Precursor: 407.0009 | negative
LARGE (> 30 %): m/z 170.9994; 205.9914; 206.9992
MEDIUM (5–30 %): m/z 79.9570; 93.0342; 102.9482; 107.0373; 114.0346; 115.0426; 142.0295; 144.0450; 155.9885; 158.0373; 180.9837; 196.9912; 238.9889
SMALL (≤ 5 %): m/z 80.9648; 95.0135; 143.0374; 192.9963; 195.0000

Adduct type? [M-H]-
Computed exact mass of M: 408.0086
Give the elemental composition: C16H12N2O7S2
Which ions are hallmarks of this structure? 79.9570 = SO3 radical anion
Ring/double-bond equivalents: 12
Class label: Naphthalene sulfonic acids and derivatives
What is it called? Food Yellow 3 free acid
Structure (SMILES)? O=S(=O)(O)c1ccc(N=Nc2c(O)ccc3cc(S(=O)(=O)O)ccc23)cc1
Instrument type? Orbitrap ID-X
CE: NCE 60%
